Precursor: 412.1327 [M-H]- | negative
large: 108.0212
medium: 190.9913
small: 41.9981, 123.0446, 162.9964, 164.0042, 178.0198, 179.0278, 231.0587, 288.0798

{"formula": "C21H23N3O4S", "precursor_ion": "C21H22N3O4S-", "fragments": "190.9913 C8H3N2O2S-; 164.0042 C7H4N2OS-; 123.0446 C7H7O2-; 41.9981 CNO-", "diagnostic_ions": "41.9981 = cyanate", "rdbe": "12", "groups": "methoxy; urea; benzene ring; piperidine; thiazole", "smiles": "c1cc(OC)c2nc(NC(=O)N3CCC(Oc4ccc(OC)cc4)CC3)sc2c1", "instrument": "Orbitrap ID-X", "collision_energy": "NCE 60%"}
